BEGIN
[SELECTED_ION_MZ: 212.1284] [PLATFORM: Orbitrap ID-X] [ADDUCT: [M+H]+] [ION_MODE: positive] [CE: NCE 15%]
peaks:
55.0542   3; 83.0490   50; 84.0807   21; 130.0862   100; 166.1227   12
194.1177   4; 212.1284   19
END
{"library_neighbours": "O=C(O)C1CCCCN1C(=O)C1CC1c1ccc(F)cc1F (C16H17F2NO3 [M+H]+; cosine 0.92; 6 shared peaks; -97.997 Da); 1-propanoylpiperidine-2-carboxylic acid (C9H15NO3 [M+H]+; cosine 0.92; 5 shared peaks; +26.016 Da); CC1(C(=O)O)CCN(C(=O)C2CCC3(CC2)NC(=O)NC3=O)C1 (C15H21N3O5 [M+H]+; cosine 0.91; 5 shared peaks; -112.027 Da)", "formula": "C11H17NO3", "fragments": "130.0862 C6H12NO2+; 84.0807 C5H10N+; 83.0490 C5H7O+", "smiles": "CC1CC1C(=O)N1CCCCC1C(=O)O"}
